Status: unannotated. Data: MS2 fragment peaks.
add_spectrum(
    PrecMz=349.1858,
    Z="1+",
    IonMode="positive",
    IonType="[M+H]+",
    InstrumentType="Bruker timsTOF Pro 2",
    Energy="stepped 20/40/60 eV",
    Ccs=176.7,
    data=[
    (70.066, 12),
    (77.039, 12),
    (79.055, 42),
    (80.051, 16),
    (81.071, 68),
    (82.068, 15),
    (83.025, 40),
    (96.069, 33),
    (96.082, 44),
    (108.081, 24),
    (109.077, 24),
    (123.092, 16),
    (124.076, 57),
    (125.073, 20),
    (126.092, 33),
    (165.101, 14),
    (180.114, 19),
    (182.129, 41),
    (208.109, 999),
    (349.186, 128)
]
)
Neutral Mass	348.1773
Precursor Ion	C15H24F3N4O2+
Fragments	208.109 C10H14N3O2+; 126.092 C7H12NO+; 124.076 C7H10NO+; 96.082 C6H10N+; 96.069 C5H8N2+; 81.071 C6H9+
Formula	C15H23F3N4O2
Rdbe	5
Groups	urea; piperidine; trifluoromethyl
Smiles	n1c(C)noc1CC1CCCN(C(=O)NC(C(C)C)C(F)(F)F)C1
